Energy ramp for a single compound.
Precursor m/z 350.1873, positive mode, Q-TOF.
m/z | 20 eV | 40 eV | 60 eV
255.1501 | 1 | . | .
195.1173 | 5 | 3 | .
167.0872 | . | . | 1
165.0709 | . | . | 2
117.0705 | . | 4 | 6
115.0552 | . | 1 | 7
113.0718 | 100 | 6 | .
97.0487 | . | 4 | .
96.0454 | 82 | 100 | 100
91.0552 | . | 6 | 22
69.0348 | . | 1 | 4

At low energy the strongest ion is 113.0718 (C5H9N2O+), but at high energy 96.0454 (C5H6NO+) outgrows it.
ADDUCT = [M+H]+
FRAGMENTS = 113.0718 C5H9N2O+, 96.0454 C5H6NO+, 91.0552 C7H7+
FORMULA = C21H23N3O2
NAME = 1-(1,1-diphenylpropan-2-yl)-3-[(5-methyl-1,3-oxazol-4-yl)methyl]urea
SMILES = Cc1ocnc1CNC(=O)NC(C)C(c1ccccc1)c1ccccc1
